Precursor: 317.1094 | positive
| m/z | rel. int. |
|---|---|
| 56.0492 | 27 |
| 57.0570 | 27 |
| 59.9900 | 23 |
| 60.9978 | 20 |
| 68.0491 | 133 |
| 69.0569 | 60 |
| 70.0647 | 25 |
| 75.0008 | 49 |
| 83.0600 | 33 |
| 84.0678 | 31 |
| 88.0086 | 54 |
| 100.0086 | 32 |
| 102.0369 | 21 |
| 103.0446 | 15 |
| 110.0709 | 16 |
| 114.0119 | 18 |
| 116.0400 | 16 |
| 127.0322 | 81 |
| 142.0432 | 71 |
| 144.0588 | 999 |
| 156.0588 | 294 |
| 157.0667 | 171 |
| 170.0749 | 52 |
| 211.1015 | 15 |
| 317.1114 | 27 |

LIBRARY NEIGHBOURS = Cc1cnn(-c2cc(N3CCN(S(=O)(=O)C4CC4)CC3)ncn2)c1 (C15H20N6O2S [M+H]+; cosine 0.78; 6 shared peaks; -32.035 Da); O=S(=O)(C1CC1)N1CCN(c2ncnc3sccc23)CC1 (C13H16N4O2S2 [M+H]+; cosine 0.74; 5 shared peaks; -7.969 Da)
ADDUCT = [M+H]+
CANDIDATE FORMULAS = C22H17Cl (+0.8 ppm), C12H20N4O2S2 (-2.0 ppm), C11H24O6S2 (+2.2 ppm), C19H18ClFO (-2.8 ppm); 33 CHNOPSFCl formulas within 5 ppm
FORMULA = C12H20N4O2S2
PRECURSOR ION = C12H21N4O2S2+
FRAGMENTS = 157.0667 C6H11N3S+, 156.0588 C6H10N3S+, 144.0588 C5H10N3S+, 127.0322 C5H7N2S+, 68.0491 C4H6N+
SMILES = CC(C)c1nnc(N2CCN(S(=O)(=O)C3CC3)CC2)s1
INSTRUMENT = Orbitrap ID-X
COLLISION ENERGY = NCE 60
